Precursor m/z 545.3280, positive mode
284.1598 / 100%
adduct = [2M+Na]+
formula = C12H19N7
instrument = Bruker timsTOF Pro 2
collision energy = 20 eV
ccs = 227.6
